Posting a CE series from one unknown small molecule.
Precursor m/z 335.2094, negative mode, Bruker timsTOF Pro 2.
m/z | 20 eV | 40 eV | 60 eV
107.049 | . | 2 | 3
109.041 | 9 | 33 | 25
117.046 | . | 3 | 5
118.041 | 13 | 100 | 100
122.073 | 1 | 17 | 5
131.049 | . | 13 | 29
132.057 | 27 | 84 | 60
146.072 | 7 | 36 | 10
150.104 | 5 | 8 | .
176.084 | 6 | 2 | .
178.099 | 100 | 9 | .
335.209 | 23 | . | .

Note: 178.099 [C9H12N3O-] is the top peak at low CE, replaced by 118.041 [C6H4N3-] once the energy is high.
Question: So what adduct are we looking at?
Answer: [M-H]-
Question: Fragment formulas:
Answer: 178.099 C9H12N3O-; 146.072 C8H8N3-; 132.057 C7H6N3-; 122.073 C6H8N3-; 118.041 C6H4N3-; 109.041 C5H5N2O-
Question: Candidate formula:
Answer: C17H28N4O3
Question: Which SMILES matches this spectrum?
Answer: CCOCC(NC(=O)Nc1cccnc1N1CCOCC1)C(C)C
